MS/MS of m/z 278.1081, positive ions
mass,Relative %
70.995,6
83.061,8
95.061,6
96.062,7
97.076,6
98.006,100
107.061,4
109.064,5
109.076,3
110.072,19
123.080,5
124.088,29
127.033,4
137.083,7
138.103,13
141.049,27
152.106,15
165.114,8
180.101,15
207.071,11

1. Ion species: [M+H]+
2. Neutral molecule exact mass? 277.0997
3. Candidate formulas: C12H15N5OS (+3.9 ppm), C6H17F2N5O3S (-4.3 ppm), C14H13F2N3O (-6.7 ppm), C6H15ClF3N7 (-7.7 ppm), C11H19NO5S (+8.8 ppm); 26 CHNOPSFCl formulas within 10 ppm
4. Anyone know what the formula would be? C12H15N5OS
5. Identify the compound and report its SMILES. Cn1cc(N2CCN(Cc3cscn3)CC2=O)cn1
6. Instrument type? Bruker timsTOF Pro 2
7. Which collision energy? 40 eV
8. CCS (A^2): 167.1
